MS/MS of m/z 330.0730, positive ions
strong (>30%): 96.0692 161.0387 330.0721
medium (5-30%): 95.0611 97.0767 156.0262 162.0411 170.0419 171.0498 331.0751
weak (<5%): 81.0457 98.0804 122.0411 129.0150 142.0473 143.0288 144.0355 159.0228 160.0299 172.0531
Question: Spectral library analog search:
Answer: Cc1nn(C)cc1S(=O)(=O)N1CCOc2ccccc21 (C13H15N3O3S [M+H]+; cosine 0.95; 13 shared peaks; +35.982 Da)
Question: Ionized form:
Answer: [M+H]+
Question: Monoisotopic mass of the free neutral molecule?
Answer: 329.0646
Question: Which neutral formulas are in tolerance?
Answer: C13H13F2N3O3S (+3.5 ppm), C14H6F3N7 (+6.2 ppm), C15H14ClF2NO3 (+8.2 ppm); 82 CHNOPSFCl formulas within 10 ppm
Question: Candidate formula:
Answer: C13H13F2N3O3S
Question: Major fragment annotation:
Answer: 170.0419 C8H6F2NO+, 156.0262 C7H4F2NO+, 97.0767 C5H9N2+, 96.0692 C5H8N2+
Question: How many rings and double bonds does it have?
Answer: 8
Question: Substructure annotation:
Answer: aniline nitrogen, sulfonamide, benzene ring, pyrazole, aryl fluoride
Question: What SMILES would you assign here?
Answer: Cc1c(S(=O)(=O)N2CCOc3c2ccc(F)c3F)cnn1C
Question: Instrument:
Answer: Bruker timsTOF Pro 2
Question: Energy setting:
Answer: stepped 20/40/60 eV
Question: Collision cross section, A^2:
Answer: 168.3
